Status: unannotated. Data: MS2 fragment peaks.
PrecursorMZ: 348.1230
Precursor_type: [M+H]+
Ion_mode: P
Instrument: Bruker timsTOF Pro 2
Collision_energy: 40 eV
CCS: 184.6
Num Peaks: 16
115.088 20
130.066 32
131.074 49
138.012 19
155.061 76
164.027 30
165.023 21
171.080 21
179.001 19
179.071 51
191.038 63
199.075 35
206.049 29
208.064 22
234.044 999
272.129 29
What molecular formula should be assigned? C16H18ClN5O2
Annotated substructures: amide; urea; benzene ring; pyrazole; aryl chloride
Output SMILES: C=CCNC(=O)CNC(=O)Nc1nn(-c2ccccc2Cl)cc1C
